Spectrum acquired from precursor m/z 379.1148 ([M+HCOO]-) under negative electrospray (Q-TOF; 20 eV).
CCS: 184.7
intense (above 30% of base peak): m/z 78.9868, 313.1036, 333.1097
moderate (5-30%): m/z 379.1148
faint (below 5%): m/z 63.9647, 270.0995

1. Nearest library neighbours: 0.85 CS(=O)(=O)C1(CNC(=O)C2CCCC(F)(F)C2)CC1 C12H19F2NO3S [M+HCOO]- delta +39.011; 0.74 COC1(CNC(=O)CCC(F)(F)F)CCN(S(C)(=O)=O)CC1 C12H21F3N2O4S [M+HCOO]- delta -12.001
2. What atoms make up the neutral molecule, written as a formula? C14H20F2N2O3S
3. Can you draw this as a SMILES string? CCC(NC(=O)NCCCS(C)(=O)=O)c1cc(F)ccc1F
4. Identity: 1-[1-(2,5-difluorophenyl)propyl]-3-(3-methanesulfonylpropyl)urea
